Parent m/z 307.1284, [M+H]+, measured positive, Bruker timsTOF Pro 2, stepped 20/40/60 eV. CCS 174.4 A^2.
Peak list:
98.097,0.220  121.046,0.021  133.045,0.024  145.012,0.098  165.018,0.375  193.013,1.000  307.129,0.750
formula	C16H19FN2OS
smiles	Cc1c(C(=O)NC2CCNCC2C)sc2cccc(F)c12
